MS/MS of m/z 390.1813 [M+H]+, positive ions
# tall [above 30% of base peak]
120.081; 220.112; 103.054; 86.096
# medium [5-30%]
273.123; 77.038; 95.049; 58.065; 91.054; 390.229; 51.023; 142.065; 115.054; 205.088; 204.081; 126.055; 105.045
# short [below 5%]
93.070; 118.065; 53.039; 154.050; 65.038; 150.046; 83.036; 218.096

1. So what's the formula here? C23H23N3O3
2. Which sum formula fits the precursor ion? C23H24N3O3+
3. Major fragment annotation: 220.112 C16H14N+, 120.081 C8H10N+, 103.054 C8H7+
4. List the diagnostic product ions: 91.054 = benzyl/tropylium, 77.038 = phenyl
5. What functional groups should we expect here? amide, methoxy, benzene ring, indole
6. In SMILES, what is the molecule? COc1cc(CCC(=O)NCC(c2ccccc2)c2c[nH]c3ccccc23)on1
7. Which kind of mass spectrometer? Orbitrap ID-X, MSn scans merged into one pseudo-MS2
8. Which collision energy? NCE 20/30/40/60 merged
